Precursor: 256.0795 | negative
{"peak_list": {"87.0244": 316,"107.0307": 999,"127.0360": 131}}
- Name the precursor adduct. [M-H]-
- What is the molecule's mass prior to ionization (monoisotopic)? 257.0863
- Formula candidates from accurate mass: C12H13F2NO3 (+1.7 ppm), C7H17ClFN5S (-3.7 ppm), C12H16FNO2S (-7.0 ppm), C7H16FN3O4S (+8.6 ppm), C10H13ClFN5 (+9.4 ppm); 18 CHNOPSFCl formulas within 10 ppm
- Empirical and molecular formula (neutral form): C12H13F2NO3
- Major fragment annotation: 127.0360 C7H5F2-, 107.0307 C7H4F-, 87.0244 C7H3-
- Tentative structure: CN(CCC(=O)O)C(=O)c1ccc(C(F)F)cc1
- Instrument: Bruker timsTOF Pro 2
- Collision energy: 60 eV
- CCS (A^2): 160.3
